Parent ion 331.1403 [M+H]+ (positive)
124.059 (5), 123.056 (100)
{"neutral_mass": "330.1328", "formula": "C16H18N4O4", "fragments": "123.056 C6H7N2O+", "smiles": "Cc1c(C(=O)Nc2ccc(C(=O)NCCC(=O)O)cc2)cnn1C", "instrument": "Bruker timsTOF Pro 2", "collision_energy": "60 eV", "ccs": "187.9"}
